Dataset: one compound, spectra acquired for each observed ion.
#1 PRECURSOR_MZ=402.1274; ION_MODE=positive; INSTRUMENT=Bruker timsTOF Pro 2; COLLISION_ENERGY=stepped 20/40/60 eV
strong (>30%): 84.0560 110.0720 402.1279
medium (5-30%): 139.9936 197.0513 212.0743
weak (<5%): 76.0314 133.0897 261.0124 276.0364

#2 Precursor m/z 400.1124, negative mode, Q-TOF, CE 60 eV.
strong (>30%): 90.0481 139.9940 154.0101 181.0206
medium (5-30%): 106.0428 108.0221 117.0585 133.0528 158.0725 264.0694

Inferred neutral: 401.1201 from 402.1274 as [M+H]+; 401.1197 from 400.1124 as [M-H]-
1. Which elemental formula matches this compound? C15H23N5O4S2
2. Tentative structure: CCN(CC)S(=O)(=O)c1ccc(S(=O)(=O)NC(C)c2nncn2C)cc1
3. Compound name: N1,N1-diethyl-N4-[1-(4-methyl-4H-1,2,4-triazol-3-yl)ethyl]benzene-1,4-disulfonamide
